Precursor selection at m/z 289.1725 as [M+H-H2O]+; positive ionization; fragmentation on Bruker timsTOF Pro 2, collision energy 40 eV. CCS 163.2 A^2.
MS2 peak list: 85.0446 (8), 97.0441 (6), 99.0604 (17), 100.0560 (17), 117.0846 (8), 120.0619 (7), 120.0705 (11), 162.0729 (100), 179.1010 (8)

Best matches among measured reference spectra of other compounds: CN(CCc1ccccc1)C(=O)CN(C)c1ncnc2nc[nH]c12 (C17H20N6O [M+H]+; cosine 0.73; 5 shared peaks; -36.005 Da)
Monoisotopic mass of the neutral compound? 306.1755
Write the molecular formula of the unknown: C14H24F2N2O3
Give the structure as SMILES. OC1(CCNC(=O)N2CCC(C(F)F)CC2)CCOCC1
